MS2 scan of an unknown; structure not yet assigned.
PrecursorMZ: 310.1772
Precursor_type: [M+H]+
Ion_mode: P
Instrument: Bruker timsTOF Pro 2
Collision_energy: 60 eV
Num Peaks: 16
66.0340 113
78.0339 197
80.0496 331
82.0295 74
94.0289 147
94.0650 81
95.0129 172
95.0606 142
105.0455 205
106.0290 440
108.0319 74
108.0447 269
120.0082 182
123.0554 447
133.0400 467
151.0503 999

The [M+H]+ assignment implies a neutral mass of 310.1772 - 1.0073 = 309.1699 Da.
22 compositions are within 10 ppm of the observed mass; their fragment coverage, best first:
C15H23N3O4 +3.5 ppm, 100%
C15H24ClN5 -6.8 ppm, 75%
C13H20FN7O -4.6 ppm, 69%
C20H23NO2 -9.6 ppm, 46%
Under C15H23N3O4, m/z 151.0503 reads as C7H7N2O2+; under C15H24ClN5 it has no valid formula.
Preferred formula C15H23N3O4 -- +3.5 ppm, RDBE 6, strongest fragment support.
How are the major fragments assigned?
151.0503 C7H7N2O2+, loss of C8H17NO2
133.0400 C7H5N2O+, loss of C8H19NO3
123.0554 C6H7N2O+, loss of C9H17NO3
108.0447 C6H6NO+, loss of C9H18N2O3
106.0290 C6H4NO+, loss of C9H20N2O3
105.0455 C6H5N2+, loss of C9H19NO4
80.0496 C5H6N+, loss of C10H18N2O4
Parts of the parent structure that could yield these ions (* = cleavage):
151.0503 *C(=O)c1cc(C(N)=O)cn1C
123.0554 *c1cc(C(N)=O)cn1C
80.0496 *c1cc(*)n(C)c1
Top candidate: 5-[6-(methoxymethyl)-2,2-dimethylmorpholine-4-carbonyl]-1-methyl-1H-pyrrole-3-carboxamide, C15H23N3O4, SMILES C1(COC)CN(C(=O)c2cc(C(N)=O)cn2C)CC(C)(C)O1
Be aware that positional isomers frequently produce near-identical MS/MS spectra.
